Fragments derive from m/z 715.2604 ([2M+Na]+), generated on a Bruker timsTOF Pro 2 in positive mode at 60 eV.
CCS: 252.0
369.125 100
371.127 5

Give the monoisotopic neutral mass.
346.1351
Which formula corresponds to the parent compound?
C18H22N2O3S
